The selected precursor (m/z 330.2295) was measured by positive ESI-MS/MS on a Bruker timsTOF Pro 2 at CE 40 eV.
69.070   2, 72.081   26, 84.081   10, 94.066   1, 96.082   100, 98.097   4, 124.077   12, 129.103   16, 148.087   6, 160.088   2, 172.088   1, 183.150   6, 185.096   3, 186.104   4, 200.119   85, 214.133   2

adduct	[M+H]+
candidate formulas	C15H28FN5O2 (-1.5 ppm), C18H27N5O (+2.0 ppm), C18H35NS2 (+3.4 ppm), C13H27F4N5 (+6.0 ppm), C17H31NO5 (+6.1 ppm); 10 CHNOPSFCl formulas within 10 ppm
formula	C18H27N5O
fragments	200.119 C12H14N3+; 96.082 C6H10N+; 72.081 C4H10N+
smiles	O=C(CN1CCC(Nc2nc(C)cc(C)c2C#N)CC1)NCCC
